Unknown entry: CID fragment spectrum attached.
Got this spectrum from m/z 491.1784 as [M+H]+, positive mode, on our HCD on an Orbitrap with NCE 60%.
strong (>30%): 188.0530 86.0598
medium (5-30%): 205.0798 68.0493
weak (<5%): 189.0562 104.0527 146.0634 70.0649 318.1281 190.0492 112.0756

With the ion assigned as [M+H]+, the free molecule has mass 491.1784 - 1.0073 = 490.1711.
Formula: C23H30N4O4S2, +0.6 ppm, RDBE 11 (one of 179 candidates at 5 ppm).
Fragment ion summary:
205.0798 C11H13N2S+, loss of C12H18N2O4S
188.0530 C11H10NS+, loss of C12H21N3O4S
104.0527 C4H10NS+, loss of C19H21N3O4S
86.0598 C4H8NO+, loss of C19H23N3O3S2
68.0493 C4H6N+, loss of C19H25N3O4S2
Structural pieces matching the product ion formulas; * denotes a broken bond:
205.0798 *NCc1ccc(-c2scnc2C)cc1
188.0530 *Cc1ccc(-c2scnc2C)cc1
104.0527 *NC(*)C(C)(C)S
86.0598 *C1CC(O)CN1*
The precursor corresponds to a C23H30N4O4S2 species with structure CC(=O)NC(C(=O)N1CC(O)CC1C(=O)NCc1ccc(-c2scnc2C)cc1)C(C)(C)S.
